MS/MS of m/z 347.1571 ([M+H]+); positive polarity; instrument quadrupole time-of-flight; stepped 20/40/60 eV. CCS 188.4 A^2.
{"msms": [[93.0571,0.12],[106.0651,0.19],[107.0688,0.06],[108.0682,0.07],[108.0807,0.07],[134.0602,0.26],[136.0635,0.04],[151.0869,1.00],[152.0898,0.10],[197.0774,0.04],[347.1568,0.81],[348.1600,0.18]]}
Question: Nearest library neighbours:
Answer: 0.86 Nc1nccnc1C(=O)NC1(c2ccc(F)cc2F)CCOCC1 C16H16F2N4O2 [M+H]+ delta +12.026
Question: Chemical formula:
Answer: C19H20F2N2O2
Question: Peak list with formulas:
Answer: 197.0774 C11H11F2O+; 151.0869 C8H11N2O+; 136.0635 C7H8N2O+; 134.0602 C8H8NO+; 108.0807 C7H10N+; 108.0682 C6H8N2+; 106.0651 C7H8N+; 93.0571 C6H7N+
Question: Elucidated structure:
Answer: CCc1cnccc1C(=O)NC1CCCc2cc(OC(F)F)ccc21
